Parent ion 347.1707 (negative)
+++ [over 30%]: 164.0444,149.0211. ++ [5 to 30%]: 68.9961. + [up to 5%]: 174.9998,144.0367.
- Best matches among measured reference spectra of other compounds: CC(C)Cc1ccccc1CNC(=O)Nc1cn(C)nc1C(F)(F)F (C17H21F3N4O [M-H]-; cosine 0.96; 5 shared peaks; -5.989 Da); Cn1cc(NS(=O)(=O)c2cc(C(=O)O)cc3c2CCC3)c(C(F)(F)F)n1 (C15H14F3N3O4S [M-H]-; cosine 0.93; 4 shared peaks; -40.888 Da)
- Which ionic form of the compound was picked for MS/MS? [M-H]-
- Enter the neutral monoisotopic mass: 348.1773
- Possible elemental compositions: C15H23F3N4O2 (+1.9 ppm), C10H26F2N6O3S (+7.1 ppm), C20H23F3N2 (-9.6 ppm); 44 CHNOPSFCl formulas within 10 ppm
- Write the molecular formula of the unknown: C15H23F3N4O2
- Give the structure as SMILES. Cn1cc(NC(=O)NCCC2CCC(C)(C)CO2)c(C(F)(F)F)n1
- Instrument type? Bruker timsTOF Pro 2
- Collision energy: 40 eV
- CCS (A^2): 183.8
